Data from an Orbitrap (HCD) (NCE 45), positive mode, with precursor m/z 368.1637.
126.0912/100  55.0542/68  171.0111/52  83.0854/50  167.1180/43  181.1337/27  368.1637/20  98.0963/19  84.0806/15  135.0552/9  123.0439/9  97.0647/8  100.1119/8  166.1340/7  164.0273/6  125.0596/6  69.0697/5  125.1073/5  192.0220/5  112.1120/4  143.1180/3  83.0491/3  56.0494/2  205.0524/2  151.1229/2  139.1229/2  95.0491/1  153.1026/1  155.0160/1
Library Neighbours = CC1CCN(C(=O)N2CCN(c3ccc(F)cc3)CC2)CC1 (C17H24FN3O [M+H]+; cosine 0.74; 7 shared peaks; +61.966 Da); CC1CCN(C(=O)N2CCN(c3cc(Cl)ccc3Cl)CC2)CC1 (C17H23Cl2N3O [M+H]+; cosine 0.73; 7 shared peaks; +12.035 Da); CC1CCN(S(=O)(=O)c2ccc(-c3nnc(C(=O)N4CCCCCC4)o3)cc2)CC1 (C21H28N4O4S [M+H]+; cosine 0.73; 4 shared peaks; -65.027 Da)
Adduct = [M+H]+
Neutral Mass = 367.1566
Formula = C17H25N3O4S
Precursor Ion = C17H26N3O4S+
Fragments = 171.0111 C7H7O3S+; 126.0912 C7H12NO+; 55.0542 C4H7+
Diagnostic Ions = 84.0806 = tetrahydropyridinium (piperidine type)
Smiles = COc1ccc(S(=O)(=O)N2CC(NC(=O)N3CCC(C)CC3)C2)cc1
